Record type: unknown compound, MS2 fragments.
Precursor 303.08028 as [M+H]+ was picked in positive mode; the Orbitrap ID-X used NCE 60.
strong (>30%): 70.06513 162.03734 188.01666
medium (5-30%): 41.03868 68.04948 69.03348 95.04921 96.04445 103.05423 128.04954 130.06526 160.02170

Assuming [M+H]+, what neutral mass results? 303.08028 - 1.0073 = 302.0730 Da.
Within 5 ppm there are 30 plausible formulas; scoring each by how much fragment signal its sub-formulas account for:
C7H16ClFN6O2S +0.7 ppm, 100%
C8H20ClN4O2PS -1.0 ppm, 95%
C15H14N2O3S +1.6 ppm, 100%
Candidate C15H14N2O3S preferred (+1.6 ppm, RDBE 10); candidates such as C7H16ClFN6O2S achieve the same coverage only with more heteroatom kinds.
Major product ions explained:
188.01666 C10H6NOS+, loss of C5H9NO2
162.03734 C9H8NS+, loss of C6H7NO3
160.02170 C9H6NS+, loss of C6H9NO3
96.04445 C5H6NO+, loss of C10H9NO2S
70.06513 C4H8N+, loss of C11H7NO3S; pyrrolinium (proline/pyrrolidine immonium)
69.03348 C4H5O+, loss of C11H10N2O2S
68.04948 C4H6N+, loss of C11H9NO3S
41.03868 C3H5+, loss of C12H10N2O3S
The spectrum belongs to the C15H14N2O3S compound O=C(O)C1CCN(C(=O)c2cc(-c3ccccc3)ns2)C1.
